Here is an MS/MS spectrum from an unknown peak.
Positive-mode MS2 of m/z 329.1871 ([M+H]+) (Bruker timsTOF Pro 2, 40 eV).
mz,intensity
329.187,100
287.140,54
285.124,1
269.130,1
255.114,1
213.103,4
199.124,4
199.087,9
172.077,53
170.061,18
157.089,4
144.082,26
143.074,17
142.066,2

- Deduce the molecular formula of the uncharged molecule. C19H24N2O3
- Structure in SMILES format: Cc1ccc2cc(C(=O)N3CCOC(COC(C)C)C3)ccc2n1
